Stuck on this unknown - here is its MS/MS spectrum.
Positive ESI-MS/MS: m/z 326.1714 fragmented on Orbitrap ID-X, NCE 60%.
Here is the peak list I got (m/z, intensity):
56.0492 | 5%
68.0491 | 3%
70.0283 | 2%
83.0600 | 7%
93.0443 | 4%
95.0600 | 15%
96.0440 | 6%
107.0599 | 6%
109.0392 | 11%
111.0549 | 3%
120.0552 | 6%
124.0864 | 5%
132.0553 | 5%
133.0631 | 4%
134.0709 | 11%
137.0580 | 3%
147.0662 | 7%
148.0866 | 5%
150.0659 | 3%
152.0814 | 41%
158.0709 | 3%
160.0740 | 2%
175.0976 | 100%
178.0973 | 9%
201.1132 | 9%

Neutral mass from [M+H]+: 326.1714 - 1.0073 = 325.1641 Da.
16 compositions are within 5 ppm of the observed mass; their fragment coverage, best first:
C16H19N7O -3.0 ppm, 100%
C15H23N3O5 +1.1 ppm, 56%
C16H27N3S2 -1.6 ppm, 28%
C9H24N7O4P +4.3 ppm, 24%
Alternative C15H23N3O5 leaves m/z 175.0976 unexplained; C16H19N7O annotates it as C9H11N4+.
best_formula=C16H19N7O ppm_error=-3.0 rdbe=11
Fragment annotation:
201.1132 C11H13N4+, loss of C5H7N3O
178.0973 C9H12N3O+, loss of C7H8N4
175.0976 C9H11N4+, loss of C7H9N3O
152.0814 C7H10N3O+, loss of C9H10N4
147.0662 C7H7N4+, loss of C9H13N3O
134.0709 C7H8N3+, loss of C9H12N4O
109.0392 C5H5N2O+, loss of C11H15N5
Formula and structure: C16H19N7O; COc1ccnc(N2CCN(c3nccn4nc(C)cc34)CC2)n1
